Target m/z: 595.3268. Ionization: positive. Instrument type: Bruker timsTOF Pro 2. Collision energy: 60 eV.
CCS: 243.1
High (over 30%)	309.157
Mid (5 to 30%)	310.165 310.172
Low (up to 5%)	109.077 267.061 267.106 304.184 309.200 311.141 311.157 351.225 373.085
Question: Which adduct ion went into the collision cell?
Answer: [2M+Na]+
Question: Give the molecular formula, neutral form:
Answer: C17H22N2O2
Question: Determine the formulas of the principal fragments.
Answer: 309.157 C17H22N2NaO2+
Question: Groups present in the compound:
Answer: amide; lactam; benzene ring
Question: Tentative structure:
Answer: CC1CN(C(=O)CCC2CC2)c2ccccc2N(C)C1=O
Question: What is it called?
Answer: 5-(3-cyclopropylpropanoyl)-1,3-dimethyl-2,3,4,5-tetrahydro-1H-1,5-benzodiazepin-2-one
